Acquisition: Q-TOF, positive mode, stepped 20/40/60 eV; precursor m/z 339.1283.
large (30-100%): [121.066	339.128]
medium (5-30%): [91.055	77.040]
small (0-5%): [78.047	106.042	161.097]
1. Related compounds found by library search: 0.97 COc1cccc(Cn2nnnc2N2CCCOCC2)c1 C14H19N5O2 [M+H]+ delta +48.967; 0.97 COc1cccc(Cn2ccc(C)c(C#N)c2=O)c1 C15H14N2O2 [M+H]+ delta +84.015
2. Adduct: [M+H]+
3. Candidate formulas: C18H18N4OS (+2.6 ppm), C14H26O5S2 (-3.4 ppm), C12H20ClF5N2O (+7.7 ppm); 71 CHNOPSFCl formulas within 10 ppm
4. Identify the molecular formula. C18H18N4OS
5. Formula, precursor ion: C18H19N4OS+
6. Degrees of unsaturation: 12
7. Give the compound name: 2-(5-{[(3-methoxyphenyl)methyl]sulfanyl}-4-(prop-2-en-1-yl)-4H-1,2,4-triazol-3-yl)pyridine
8. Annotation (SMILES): C=CCn1c(SCc2cccc(OC)c2)nnc1-c1ccccn1
